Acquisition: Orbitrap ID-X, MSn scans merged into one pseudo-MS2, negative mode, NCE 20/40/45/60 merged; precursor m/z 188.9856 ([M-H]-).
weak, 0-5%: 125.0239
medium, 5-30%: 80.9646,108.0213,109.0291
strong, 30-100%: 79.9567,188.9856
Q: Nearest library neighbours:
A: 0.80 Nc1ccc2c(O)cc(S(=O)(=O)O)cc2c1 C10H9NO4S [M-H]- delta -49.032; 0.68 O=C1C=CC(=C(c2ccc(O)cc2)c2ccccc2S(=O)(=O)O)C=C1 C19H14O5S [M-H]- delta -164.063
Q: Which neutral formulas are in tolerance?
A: C9H3ClN2O (-2.7 ppm), C7H7FOS2 (+3.4 ppm), C6H6O5S (-3.8 ppm); 5 CHNOPSFCl formulas within 5 ppm
Q: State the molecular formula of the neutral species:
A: C6H6O5S
Q: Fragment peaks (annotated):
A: 109.0291 C6H5O2-, 108.0213 C6H4O2-, 80.9646 HO3S-, 79.9567 O3S-
Q: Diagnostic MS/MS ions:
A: 79.9567 = SO3 radical anion
Q: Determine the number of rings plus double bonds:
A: 4
Q: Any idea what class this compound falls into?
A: Benzene and substituted derivatives / Benzenesulfonic acids and derivatives
Q: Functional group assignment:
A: phenol; sulfonic acid; benzene ring
Q: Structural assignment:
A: O=S(=O)(O)c1cc(O)ccc1O
Q: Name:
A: 2,5-Dihydroxybenzenesulfonic Acid
